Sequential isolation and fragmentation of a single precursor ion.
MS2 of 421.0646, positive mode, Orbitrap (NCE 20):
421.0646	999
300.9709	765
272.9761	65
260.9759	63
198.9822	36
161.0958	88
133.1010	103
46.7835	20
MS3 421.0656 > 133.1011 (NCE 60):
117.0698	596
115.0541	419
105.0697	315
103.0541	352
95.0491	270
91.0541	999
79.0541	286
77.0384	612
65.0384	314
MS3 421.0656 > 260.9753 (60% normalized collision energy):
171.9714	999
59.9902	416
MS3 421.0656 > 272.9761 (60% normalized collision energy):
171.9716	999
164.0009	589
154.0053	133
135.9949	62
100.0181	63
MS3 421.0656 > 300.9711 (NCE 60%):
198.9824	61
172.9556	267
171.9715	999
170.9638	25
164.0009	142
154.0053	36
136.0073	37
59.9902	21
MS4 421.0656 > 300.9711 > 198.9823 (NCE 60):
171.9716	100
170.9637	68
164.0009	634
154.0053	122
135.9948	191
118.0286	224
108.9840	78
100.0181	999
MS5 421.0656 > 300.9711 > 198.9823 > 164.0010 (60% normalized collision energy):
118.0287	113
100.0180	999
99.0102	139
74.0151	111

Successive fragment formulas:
C19H19Cl2N4OS+ -(C9H6Cl2N4OS)-> C10H13+
C19H19Cl2N4OS+ -(C11H12O)-> C8H7Cl2N4S+
C19H19Cl2N4OS+ -(C10H12O)-> C9H7Cl2N4S+
C19H19Cl2N4OS+ -(C9H12)-> C10H7Cl2N4OS+
1. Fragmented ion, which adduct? [M+H]+
2. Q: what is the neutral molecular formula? C19H18Cl2N4OS
3. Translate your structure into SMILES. Cc1cc(C)c(C(=O)CSc2nnc(-c3ccc(Cl)cc3Cl)n2N)c(C)c1
